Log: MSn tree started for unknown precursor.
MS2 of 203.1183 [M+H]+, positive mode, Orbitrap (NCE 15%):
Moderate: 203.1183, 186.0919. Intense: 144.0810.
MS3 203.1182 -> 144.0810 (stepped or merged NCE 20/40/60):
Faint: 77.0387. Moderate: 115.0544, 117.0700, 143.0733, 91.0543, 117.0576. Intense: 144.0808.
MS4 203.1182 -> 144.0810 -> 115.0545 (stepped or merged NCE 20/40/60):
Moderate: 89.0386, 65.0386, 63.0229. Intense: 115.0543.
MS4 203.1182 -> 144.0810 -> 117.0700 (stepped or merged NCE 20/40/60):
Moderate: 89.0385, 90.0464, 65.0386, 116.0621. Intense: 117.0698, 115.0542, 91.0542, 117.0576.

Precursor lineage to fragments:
C12H15N2O+ -(C2H5NO)-> C10H10N+ -(CH3N)-> C9H7+
C12H15N2O+ -(C2H5NO)-> C10H10N+ -(CHN)-> C9H9+
Composition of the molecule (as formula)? C12H14N2O. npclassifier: Alkaloids; Tryptophan alkaloids. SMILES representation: CC(=O)NCCc1c[nH]c2ccccc12. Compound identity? N-Acetyltryptamine.
